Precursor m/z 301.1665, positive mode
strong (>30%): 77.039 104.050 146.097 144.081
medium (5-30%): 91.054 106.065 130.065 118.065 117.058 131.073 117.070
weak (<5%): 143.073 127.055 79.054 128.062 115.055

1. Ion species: [M+H]+
2. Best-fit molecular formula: C16H20N4O2
3. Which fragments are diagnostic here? 77.039 = phenyl
4. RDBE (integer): 9
5. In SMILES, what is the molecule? Cc1noc(C)c1NC(=O)NC1CCN(c2ccccc2)C1
6. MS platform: Bruker timsTOF Pro 2
7. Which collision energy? 60 eV
8. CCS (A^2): 173.5
